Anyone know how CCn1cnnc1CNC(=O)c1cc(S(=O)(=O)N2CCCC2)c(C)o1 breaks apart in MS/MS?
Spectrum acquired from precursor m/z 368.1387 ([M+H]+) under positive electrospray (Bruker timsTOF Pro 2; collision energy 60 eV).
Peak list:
70.0657 19 C4H8N+
82.0403 42 C3H4N3+
97.0284 11
98.0719 20 C4H8N3+
108.0813 29
109.0290 29 C6H5O2+
110.0718 100 C5H8N3+
111.0793 24
125.0239 71
144.9960 15 C5H5O3S+
150.0919 12
172.9909 67 C6H5O4S+
